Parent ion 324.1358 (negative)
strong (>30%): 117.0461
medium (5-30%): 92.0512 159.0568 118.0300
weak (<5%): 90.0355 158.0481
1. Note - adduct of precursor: [M-H]-
2. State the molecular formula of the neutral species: C18H19N3O3
3. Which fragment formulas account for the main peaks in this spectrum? 159.0568 C9H7N2O-; 118.0300 C7H4NO-; 117.0461 C7H5N2-; 92.0512 C6H6N-
4. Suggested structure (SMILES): CC1CN(CC(=O)Nc2ccccc2C(N)=O)c2ccccc2O1
5. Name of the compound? 2-[2-(2-methyl-3,4-dihydro-2H-1,4-benzoxazin-4-yl)acetamido]benzamide
6. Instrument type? Bruker timsTOF Pro 2
7. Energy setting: 60 eV
8. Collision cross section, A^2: 179.2
